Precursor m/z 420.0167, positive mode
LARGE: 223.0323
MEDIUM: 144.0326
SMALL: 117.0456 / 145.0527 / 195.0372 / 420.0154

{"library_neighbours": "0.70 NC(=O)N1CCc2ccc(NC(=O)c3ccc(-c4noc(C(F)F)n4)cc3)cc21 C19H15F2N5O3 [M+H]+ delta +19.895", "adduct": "[M+H]+", "formula": "C18H12BrF2N3O2", "fragments": "223.0323 C10H5F2N2O2+", "groups": "amide; benzene ring; aryl bromide", "smiles": "N1(C(=O)c2ccc(-c3noc(C(F)F)n3)cc2)CCc2ccc(Br)cc21", "instrument": "Bruker timsTOF Pro 2", "collision_energy": "40 eV", "ccs": "193.5"}
